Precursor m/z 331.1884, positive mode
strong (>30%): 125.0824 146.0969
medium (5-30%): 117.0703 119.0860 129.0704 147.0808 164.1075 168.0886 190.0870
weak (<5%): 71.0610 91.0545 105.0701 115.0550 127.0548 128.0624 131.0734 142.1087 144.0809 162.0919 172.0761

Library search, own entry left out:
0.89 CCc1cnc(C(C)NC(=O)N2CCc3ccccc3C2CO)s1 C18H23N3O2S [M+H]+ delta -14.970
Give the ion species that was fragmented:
[M+H]+
Give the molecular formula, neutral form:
C16H22N6O2
Any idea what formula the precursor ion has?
C16H23N6O2+
Which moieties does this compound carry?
alcohol, urea, benzene ring
Structure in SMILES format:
CN(C)c1nnc(CNC(=O)N2CCc3ccccc3C2CO)[nH]1
Which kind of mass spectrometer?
Bruker timsTOF Pro 2
Which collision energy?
40 eV
Collision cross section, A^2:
181.8
